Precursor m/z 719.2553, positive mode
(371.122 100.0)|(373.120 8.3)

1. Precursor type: [2M+Na]+
2. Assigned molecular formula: C15H22F2N2O3S
3. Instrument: Bruker timsTOF Pro 2
4. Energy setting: 20 eV
5. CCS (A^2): 250.4
